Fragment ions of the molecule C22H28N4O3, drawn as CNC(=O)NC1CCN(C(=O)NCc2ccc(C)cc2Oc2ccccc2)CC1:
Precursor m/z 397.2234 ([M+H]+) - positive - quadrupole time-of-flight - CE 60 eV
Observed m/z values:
154.0784 100 C12H10+
182.0731 68
181.0657 64 C13H9O+
169.1020 47 C13H13+
141.0705 36 C11H9+
153.0700 36 C12H9+
91.0545 34 C7H7+
179.0860 34 C14H11+
84.0809 28 C5H10N+
197.0969 23 C14H13O+
178.0783 23 C14H10+
167.0862 17 C13H11+
127.0871 16 C6H11N2O+
152.0626 14 C12H8+
129.0701 12
195.0809 9 C14H11O+
